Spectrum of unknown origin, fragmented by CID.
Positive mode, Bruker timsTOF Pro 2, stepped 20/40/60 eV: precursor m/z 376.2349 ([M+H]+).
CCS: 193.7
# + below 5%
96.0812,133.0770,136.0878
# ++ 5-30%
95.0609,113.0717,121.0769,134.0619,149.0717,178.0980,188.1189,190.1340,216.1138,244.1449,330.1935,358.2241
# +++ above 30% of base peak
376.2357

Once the [M+H]+ adduct is accounted for, M = 376.2349 - 1.0073 = 375.2276 Da.
A 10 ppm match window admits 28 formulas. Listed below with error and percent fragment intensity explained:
C19H29N5O3 +1.6 ppm, 100%
C13H30N9O2P +4.3 ppm, 86%
C17H28F3N5O +8.1 ppm, 77%
C14H27F2N9O -8.1 ppm, 78%
C24H29N3O -9.2 ppm, 78%
Going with C19H29N5O3 here - most fragments fit it, +1.6 ppm off, RDBE 8.
So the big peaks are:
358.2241 C19H28N5O2+, loss of water (H2O)
330.1935 C17H24N5O2+, loss of C2H6O
188.1189 C11H14N3+, loss of C8H16N2O3
113.0717 C5H9N2O+, loss of C14H21N3O2
95.0609 C5H7N2+, loss of C14H23N3O3
Substructure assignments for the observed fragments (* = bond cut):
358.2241 *C1(CN2CC(C(=O)N3CCN(C)C(=O)C3)C(c3cnn(C)c3)C2)CCC1
113.0717 *N1CCN(C)C(=O)C1
95.0609 *C(*)c1cnn(C)c1
All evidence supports C19H29N5O3 with the connectivity CN1CCN(C(=O)C2CN(CC3(O)CCC3)CC2c2cnn(C)c2)CC1=O.
